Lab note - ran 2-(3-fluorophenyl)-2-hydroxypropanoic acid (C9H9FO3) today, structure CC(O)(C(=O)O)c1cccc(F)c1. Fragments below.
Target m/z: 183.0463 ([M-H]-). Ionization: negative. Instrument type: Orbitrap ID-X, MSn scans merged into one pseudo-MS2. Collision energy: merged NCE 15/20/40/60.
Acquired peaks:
41.0030[288][C2HO-] 43.0187[29][C2H3O-] 49.0081[43] 75.0238[626][C6H3-] 95.0300[851][C6H4F-] 117.0343[25][C8H5O-] 137.0404[1000][C8H6FO-] 139.0561[931][C8H8FO-] 183.0458[215][C9H8FO3-]
